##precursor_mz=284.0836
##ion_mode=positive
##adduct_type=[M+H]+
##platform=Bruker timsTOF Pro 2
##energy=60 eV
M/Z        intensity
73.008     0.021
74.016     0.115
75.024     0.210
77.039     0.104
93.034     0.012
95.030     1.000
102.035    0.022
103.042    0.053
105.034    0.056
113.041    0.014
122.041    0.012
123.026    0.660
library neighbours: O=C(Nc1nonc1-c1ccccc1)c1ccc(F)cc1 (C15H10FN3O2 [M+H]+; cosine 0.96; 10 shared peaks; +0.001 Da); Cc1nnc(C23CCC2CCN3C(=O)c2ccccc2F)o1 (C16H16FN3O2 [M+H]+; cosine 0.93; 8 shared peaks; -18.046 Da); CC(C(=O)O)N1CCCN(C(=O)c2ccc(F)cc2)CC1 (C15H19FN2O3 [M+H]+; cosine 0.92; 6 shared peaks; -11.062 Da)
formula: C15H10FN3O2
smiles: O=C(Nc1nonc1-c1ccccc1)c1ccccc1F
name: 2-fluoro-N-(4-phenyl-1,2,5-oxadiazol-3-yl)benzamide
